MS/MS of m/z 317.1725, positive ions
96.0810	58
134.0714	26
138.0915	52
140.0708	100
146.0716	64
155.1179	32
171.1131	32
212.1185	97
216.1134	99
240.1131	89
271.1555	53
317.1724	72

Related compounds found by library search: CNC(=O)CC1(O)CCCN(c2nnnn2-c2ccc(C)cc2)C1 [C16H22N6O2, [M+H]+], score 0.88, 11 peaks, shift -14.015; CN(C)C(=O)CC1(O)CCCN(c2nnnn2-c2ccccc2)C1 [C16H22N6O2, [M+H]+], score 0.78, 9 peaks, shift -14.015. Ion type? [M+H]+. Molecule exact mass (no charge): 316.1648. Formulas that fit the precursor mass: C15H20N6O2 (+1.4 ppm), C14H24F4O3 (-3.0 ppm), C14H25ClN4O2 (-4.4 ppm), C23H21F (+7.9 ppm), C12H24N6O2S (-9.2 ppm); 31 CHNOPSFCl formulas within 10 ppm. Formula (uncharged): C15H20N6O2. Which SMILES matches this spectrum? CNC(=O)CC1(O)CCCN(c2nnnn2-c2ccccc2)C1. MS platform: Bruker timsTOF Pro 2. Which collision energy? 20 eV. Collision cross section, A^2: 171.2.
